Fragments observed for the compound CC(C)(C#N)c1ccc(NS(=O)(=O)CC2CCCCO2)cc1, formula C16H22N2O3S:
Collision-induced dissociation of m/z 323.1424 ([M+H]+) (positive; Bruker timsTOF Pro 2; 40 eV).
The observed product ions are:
[77.039,50] [C6H5+]
[79.054,247] [C6H7+]
[81.070,603] [C6H9+]
[97.065,107] [C6H9O+]
[106.065,52]
[132.081,404] [C9H10N+]
[133.089,259] [C9H11N+]
[134.096,229] [C9H12N+]
[145.077,999] [C9H9N2+]
[146.097,54] [C10H12N+]
[150.092,75]
[159.092,203] [C10H11N2+]
[160.100,183] [C10H12N2+]
[173.107,92]
[175.087,163]
[180.049,221] [C9H10NOS+]
[192.036,251] [C9H8N2OS+]
[198.058,73] [C9H12NO2S+]
[207.059,231] [C10H11N2OS+]
[296.132,192] [C15H22NO3S+]
CCS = 180.2
